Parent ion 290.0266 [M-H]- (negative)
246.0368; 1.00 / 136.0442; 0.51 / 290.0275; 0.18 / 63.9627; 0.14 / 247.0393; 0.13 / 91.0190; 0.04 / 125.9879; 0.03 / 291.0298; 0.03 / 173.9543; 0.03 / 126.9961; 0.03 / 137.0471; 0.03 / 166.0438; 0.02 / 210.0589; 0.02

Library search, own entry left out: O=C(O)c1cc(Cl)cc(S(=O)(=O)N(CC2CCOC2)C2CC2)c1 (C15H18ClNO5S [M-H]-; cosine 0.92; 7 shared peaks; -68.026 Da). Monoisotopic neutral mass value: 291.0332. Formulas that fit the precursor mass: C11H12Cl2FN3O (-0.9 ppm), C11H14ClNO4S (+2.3 ppm), C14H11Cl2N3 (+3.0 ppm), C17H9NO2S (-5.2 ppm); 55 CHNOPSFCl formulas within 10 ppm. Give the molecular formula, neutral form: C11H14ClNO4S. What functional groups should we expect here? carboxylic acid, sulfonamide, benzene ring, aryl chloride. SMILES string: CC(C)(C)NS(=O)(=O)c1cc(C(=O)O)ccc1Cl. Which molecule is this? 3-(tert-butylsulfamoyl)-4-chlorobenzoic acid. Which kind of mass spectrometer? Bruker timsTOF Pro 2. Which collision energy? 20/40/60 eV combined. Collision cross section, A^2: 164.4.
